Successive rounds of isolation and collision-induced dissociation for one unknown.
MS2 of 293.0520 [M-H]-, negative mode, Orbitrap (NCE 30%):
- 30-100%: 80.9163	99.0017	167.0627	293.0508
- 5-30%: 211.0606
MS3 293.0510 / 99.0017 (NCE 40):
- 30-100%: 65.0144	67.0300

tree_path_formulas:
C14H14ClN2OS-, minus C11H11ClO gives C3H3N2S-
1. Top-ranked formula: C14H15ClN2OS
2. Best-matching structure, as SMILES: CC(C)C(C(=O)Nc1nccs1)c1ccc(Cl)cc1
3. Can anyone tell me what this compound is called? 4-CMTB
